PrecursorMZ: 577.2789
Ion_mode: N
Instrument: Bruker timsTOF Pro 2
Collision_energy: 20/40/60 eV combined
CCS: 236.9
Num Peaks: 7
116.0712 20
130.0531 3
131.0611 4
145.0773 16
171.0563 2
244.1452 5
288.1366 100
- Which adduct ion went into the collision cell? [2M-H]-
- Predicted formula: C15H19N3O3
- What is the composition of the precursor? C30H37N6O6-
- Peak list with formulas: 288.1366 C15H18N3O3-, 244.1452 C14H18N3O-, 145.0773 C9H9N2-, 131.0611 C8H7N2-, 116.0712 C5H10NO2-
- Identify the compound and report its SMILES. Cc1nc2ccccc2n1CC(=O)NC(C(=O)O)C(C)C
